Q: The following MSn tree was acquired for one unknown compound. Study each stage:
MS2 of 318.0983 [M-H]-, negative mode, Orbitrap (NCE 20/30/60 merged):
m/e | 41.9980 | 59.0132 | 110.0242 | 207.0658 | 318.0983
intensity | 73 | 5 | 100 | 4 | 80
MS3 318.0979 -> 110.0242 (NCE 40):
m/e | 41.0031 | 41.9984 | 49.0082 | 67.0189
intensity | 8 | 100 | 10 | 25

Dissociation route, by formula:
C16H16NO6- -(C11H12O4)-> C5H4NO2-
formula: C16H17NO6
smiles: COc1ccc(C(CC(=O)O)NC(=O)c2ccco2)cc1OC
